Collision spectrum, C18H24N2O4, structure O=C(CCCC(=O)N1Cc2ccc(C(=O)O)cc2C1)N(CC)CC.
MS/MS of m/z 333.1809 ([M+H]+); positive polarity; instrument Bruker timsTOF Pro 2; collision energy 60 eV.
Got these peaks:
peak_mz,relative abundance
232.098,12
190.051,100
172.040,28
164.071,8
163.041,13
162.055,8
144.045,18
142.123,39
135.045,42
118.066,30
117.058,28
116.050,15
107.050,11
100.076,18
91.055,15
72.045,13
CCS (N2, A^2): 186.4
